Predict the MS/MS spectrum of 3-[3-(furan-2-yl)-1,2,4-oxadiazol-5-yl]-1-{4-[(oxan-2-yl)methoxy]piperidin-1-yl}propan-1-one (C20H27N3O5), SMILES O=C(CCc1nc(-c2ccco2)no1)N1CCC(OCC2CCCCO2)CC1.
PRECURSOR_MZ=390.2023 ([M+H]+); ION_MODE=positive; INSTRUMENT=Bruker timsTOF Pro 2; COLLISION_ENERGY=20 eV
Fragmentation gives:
mz,intensity
163.0509,92
166.0869,376
191.0456,175
274.1196,306
282.1710,999
390.2034,886
